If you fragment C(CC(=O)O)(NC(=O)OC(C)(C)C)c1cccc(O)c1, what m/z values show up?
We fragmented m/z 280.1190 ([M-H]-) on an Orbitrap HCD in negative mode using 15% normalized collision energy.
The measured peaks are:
41.998:6[CNO-] 162.055:23 206.045:100[C10H8NO4-]
